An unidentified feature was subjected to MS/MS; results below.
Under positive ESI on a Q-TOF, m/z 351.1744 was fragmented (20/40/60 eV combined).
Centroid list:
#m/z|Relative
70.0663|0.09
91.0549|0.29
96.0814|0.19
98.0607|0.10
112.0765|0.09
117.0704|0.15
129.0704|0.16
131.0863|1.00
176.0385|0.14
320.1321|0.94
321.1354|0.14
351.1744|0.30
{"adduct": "[M+H]+", "formula": "C18H26N2O3S", "smiles": "CNS(=O)(=O)CC(=O)N1CCCC1CC1CCCc2ccccc21"}
